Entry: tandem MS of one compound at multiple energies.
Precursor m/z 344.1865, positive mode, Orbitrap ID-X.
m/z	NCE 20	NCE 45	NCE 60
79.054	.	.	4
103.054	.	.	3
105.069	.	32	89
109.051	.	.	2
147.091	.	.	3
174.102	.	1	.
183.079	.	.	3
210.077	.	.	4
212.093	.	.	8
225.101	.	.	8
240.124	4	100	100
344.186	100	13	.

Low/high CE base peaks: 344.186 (C21H22N5+) / 240.124 (C13H14N5+).
Adduct	[M+H]+
Fragments	240.124 C13H14N5+, 105.069 C8H9+
Formula	C21H21N5
Smiles	CCc1ccc(Nc2ncnc3c2cnn3Cc2ccc(C)cc2)cc1
